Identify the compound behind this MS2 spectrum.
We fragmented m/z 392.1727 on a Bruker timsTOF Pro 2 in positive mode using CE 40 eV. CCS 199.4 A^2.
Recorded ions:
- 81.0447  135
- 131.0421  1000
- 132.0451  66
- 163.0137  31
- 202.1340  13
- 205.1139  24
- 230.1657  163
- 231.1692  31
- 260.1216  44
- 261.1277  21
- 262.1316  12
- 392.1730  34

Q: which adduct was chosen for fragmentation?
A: [M+H]+
Q: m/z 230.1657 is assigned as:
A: C14H20N3+
Q: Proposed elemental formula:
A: C19H23F2N5S
Q: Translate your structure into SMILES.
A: C(Sc1nnc(-c2ccc(C(C)(C)C)cc2)n1CC)c1nccn1C(F)F
